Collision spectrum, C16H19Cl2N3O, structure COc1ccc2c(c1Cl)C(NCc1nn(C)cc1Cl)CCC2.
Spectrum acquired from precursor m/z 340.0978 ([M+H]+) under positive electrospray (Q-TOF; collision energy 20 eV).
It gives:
mz,intensity,formula
129.022,30,C5H6ClN2+
146.049,26,C5H9ClN3+
160.089,5,
195.058,100,C11H12ClO+
340.098,2,C16H20Cl2N3O+
CCS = 176.3
